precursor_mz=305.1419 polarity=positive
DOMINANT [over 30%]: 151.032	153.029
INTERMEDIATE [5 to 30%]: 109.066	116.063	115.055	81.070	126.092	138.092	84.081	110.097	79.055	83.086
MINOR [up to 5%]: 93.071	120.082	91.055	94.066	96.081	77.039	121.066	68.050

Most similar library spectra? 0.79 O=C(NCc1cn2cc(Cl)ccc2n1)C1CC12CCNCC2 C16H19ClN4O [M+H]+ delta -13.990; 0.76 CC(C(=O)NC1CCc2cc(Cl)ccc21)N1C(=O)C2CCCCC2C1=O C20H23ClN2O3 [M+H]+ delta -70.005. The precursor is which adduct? [M+H]+. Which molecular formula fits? C17H21ClN2O. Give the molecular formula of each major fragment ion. 151.032 C9H8Cl+, 116.063 C9H8+, 115.055 C9H7+, 109.066 C7H9O+, 81.070 C6H9+. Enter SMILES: O=C(NC1CCc2c(Cl)cccc21)C1CC12CCNCC2. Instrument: Bruker timsTOF Pro 2. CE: 40 eV. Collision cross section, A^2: 177.3.
